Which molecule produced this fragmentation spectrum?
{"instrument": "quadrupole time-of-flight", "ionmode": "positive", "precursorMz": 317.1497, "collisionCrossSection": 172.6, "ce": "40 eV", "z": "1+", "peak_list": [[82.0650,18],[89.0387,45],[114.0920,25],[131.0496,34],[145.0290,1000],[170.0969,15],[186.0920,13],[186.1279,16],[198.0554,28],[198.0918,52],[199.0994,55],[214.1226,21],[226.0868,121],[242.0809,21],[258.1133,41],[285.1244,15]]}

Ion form [M+H]+; neutral M computed as 317.1497 - 1.0073 = 316.1424.
Of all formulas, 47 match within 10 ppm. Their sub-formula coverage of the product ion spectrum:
C8H22FN6O4P 0.0 ppm, 91%
C17H20N2O4 +0.4 ppm, 100%
C9H22ClFN6O3 -0.5 ppm, 87%
C11H21N6O3P +3.6 ppm, 34%
C8H19F3N8S +5.9 ppm, 73%
Most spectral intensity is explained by C17H20N2O4; it sits at +0.4 ppm with RDBE 9.
With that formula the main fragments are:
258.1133 C15H16NO3+, loss of C2H5NO
226.0868 C14H12NO2+, loss of C3H9NO2
199.0994 C13H13NO+, loss of C4H8NO3
198.0918 C13H12NO+, loss of C4H9NO3
145.0290 C9H5O2+, loss of C8H16N2O2
89.0387 C7H5+, loss of C10H16N2O4
Fragment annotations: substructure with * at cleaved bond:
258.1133 *C1(COC)CCCN1C(=O)c1cc2ccccc2o1
226.0868 *CC1(*)CCCN1C(=O)c1cc2ccccc2o1
145.0290 *C(=O)c1cc2ccccc2o1
The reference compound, c12ccccc1cc(C(=O)N1CCCC1(COC)C(=O)NC)o2, has the formula C17H20N2O4.
